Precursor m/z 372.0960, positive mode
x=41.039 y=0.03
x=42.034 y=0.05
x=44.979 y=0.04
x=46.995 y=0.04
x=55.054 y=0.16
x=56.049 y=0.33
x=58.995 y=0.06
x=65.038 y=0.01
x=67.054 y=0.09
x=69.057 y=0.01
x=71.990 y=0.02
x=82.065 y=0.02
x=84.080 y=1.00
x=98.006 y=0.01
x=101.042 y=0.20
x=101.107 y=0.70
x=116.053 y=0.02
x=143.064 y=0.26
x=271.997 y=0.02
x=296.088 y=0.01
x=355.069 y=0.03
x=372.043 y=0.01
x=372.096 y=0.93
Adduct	[M+H]+
Formula	C14H15F6N3S
Fragments	143.064 C6H11N2S+; 101.107 C5H13N2+; 84.080 C5H10N+; 56.049 C3H6N+; 55.054 C4H7+
Smiles	FC(F)(F)c1cc(NC(=S)NCC2CCCN2)cc(C(F)(F)F)c1
Instrument	Orbitrap ID-X, MSn scans merged into one pseudo-MS2
Collision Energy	stepped or merged NCE 20/30/40/60
